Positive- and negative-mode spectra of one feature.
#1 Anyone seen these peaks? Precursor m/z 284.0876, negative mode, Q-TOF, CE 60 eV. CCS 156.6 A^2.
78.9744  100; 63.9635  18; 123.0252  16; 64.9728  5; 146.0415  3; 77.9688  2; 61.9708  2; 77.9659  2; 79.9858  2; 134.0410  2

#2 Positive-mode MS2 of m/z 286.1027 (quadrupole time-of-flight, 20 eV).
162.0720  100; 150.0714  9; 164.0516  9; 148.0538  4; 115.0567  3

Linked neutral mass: 285.0949 from 284.0876 as [M-H]-; 285.0954 from 286.1027 as [M+H]+
FORMULA: C12H16FN3O2S
FRAGMENTS: from the [M+H]+ precursor, 162.0720 C10H9FN+; 150.0714 C9H9FN+
NAME: {[2-(6-fluoro-1H-indol-3-yl)ethyl]sulfamoyl}dimethylamine
SMILES: CN(C)S(=O)(=O)NCCc1c[nH]c2cc(F)ccc12
